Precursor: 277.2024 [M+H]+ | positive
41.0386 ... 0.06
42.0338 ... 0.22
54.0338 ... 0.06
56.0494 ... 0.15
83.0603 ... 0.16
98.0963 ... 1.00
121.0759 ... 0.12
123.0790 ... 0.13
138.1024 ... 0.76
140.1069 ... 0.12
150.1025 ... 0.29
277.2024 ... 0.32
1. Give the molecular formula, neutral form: C15H24N4O
2. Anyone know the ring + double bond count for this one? 6
3. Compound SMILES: CCc1nc(C)cc(NCC2CCN(C(C)=O)CC2)n1
4. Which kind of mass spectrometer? Orbitrap ID-X, MSn scans merged into one pseudo-MS2
5. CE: NCE 20/40/45/60 merged
